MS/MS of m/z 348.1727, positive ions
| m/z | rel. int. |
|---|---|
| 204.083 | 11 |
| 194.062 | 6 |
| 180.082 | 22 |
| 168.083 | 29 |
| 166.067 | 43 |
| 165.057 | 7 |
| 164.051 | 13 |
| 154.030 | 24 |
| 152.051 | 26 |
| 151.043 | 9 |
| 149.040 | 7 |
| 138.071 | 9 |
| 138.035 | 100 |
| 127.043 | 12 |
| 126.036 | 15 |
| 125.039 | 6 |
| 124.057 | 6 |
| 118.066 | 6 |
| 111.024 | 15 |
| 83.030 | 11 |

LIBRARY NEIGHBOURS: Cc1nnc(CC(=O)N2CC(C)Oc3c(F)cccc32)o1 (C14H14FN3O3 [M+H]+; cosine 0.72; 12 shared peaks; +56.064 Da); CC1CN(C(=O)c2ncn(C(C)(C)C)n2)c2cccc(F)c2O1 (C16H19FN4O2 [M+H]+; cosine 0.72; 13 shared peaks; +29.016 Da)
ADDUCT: [M+H]+
NEUTRAL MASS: 347.1645
FORMULA: C18H22FN3O3
FRAGMENTS: 168.083 C9H11FNO+, 166.067 C9H9FNO+, 154.030 C7H5FNO2+, 152.051 C8H7FNO+, 138.035 C7H5FNO+
SMILES: CC1CN(C(=O)CCc2nc(C(C)(C)C)no2)c2cccc(F)c2O1
INSTRUMENT: Bruker timsTOF Pro 2
COLLISION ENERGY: 60 eV
CCS: 186.2
